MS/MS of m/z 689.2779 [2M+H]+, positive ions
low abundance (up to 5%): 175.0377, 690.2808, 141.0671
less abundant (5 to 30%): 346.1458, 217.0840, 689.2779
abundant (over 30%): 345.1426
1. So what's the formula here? C16H19F3N2O3
2. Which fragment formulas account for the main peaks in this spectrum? 217.0840 C11H12F3O+
3. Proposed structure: CC(C)Oc1ccc(CNC(=O)C2CCC(=O)N2)c(C(F)(F)F)c1
4. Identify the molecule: (2R)-5-oxo-N-{[4-(propan-2-yloxy)-2-(trifluoromethyl)phenyl]methyl}pyrrolidine-2-carboxamide
5. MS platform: Bruker timsTOF Pro 2
6. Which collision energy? 20 eV
7. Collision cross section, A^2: 246.4
